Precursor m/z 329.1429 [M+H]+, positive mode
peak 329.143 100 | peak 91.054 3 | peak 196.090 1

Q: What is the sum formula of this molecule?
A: C17H20N4OS
Q: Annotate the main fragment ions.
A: 91.054 C7H7+
Q: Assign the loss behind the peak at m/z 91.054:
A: C10H14N4OS
Q: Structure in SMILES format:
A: CSc1nc(C)cc(N2CCN(Cc3ccccc3)C(=O)C2)n1
Q: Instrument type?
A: Orbitrap ID-X
Q: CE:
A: NCE 20
